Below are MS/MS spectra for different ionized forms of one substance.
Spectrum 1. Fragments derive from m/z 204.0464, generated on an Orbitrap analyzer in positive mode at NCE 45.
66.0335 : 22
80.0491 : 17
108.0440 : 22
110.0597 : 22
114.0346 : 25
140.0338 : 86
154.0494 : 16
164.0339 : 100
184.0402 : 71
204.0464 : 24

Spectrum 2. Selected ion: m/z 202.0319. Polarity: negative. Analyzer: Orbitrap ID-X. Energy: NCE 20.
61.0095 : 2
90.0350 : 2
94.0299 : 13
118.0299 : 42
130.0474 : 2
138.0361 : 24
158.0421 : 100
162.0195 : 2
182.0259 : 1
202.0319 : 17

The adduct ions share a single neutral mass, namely 203.0391 from 204.0464 as [M+H]+; 203.0392 from 202.0319 as [M-H]-.
1. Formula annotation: C8H7F2NO3
2. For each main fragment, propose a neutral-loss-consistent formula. from the [M-H]- precursor, 158.0421 C7H6F2NO-; 138.0361 C7H5FNO-; 118.0299 C7H4NO-; 94.0299 C5H4NO-
3. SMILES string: O=C(O)c1ccn(CC(F)F)c(=O)c1
